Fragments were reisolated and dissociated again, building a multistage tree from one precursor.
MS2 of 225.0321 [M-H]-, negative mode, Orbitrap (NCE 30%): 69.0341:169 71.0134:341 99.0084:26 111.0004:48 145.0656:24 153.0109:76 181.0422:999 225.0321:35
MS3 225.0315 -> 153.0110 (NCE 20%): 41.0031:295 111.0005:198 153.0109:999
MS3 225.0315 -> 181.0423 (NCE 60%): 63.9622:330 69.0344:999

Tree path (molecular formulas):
C11H10ClO3- -(C3H4O2)-> C8H6ClO-
C11H10ClO3- -(CO2)-> C10H10ClO-
1. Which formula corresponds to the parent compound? C11H11ClO3
2. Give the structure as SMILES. c1(C2(O)CC(C(=O)O)C2)cccc(Cl)c1
3. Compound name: 3-(3-chlorophenyl)-3-hydroxycyclobutane-1-carboxylic acid
